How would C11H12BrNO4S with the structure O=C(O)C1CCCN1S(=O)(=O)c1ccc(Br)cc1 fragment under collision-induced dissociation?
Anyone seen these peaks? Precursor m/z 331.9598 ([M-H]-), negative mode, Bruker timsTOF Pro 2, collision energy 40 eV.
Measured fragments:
78.919;64 [Br-] / 154.951;100 [C6H4Br-] / 170.944;3 / 218.912;72 [C6H4BrO2S-]
